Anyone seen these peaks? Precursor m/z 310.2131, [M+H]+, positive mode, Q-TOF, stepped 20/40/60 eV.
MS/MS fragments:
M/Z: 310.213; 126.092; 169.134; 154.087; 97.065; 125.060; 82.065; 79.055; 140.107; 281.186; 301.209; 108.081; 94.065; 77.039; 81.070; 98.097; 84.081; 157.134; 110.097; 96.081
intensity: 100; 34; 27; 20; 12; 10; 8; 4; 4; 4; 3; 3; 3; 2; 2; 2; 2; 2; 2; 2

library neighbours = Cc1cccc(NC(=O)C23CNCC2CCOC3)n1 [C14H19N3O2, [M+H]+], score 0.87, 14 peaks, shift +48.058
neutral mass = 309.2052
candidate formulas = C16H27N3O3 (+1.9 ppm), C14H32NO4P (-3.5 ppm), C11H28ClN7O (+4.6 ppm), C10H28N7O2P (+5.2 ppm), C14H26F3N3O (+9.8 ppm); 15 CHNOPSFCl formulas within 10 ppm
formula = C16H27N3O3
fragments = 169.134 C9H17N2O+; 154.087 C8H12NO2+; 126.092 C7H12NO+
rdbe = 5
groups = amide; secondary amine; morpholine; pyrrolidine
smiles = CC1(C)CN(C(=O)C23CNCC2CCOC3)CC2(CNC2)O1
